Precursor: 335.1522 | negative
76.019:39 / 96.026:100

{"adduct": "[M-H]-", "formula": "C16H21FN4O3", "fragments": "96.026 C5H3FN-; 76.019 C5H2N-", "smiles": "O=C(NC1CC(=O)N(CCN2CCOCC2)C1)c1ccncc1F", "instrument": "Bruker timsTOF Pro 2", "collision_energy": "60 eV", "ccs": "182.2"}
